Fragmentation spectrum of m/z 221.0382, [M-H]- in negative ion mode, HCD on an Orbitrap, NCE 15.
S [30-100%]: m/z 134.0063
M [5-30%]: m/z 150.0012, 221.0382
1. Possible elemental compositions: C5H11ClN6S (+0.2 ppm), C9H12ClFO3 (-1.9 ppm), C10H10N2O2S (-3.7 ppm), C11H11O3P (+4.0 ppm); 9 CHNOPSFCl formulas within 5 ppm
2. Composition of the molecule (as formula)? C10H10N2O2S
3. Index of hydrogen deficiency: 7
4. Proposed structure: CN(CC(=O)O)c1nc2ccccc2s1
